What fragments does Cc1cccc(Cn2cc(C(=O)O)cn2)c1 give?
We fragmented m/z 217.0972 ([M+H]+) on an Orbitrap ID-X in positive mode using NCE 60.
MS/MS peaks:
moz: [105.070, 79.054, 95.049, 103.054, 77.038]
i: [100, 37, 23, 20, 5]
ann: ["C8H9+", "C6H7+", null, "C8H7+", "C6H5+"]
